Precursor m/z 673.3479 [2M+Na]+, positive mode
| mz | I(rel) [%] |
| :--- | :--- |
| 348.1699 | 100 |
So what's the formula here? C19H23N3O2. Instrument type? Bruker timsTOF Pro 2. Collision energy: 20 eV. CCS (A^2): 275.2.
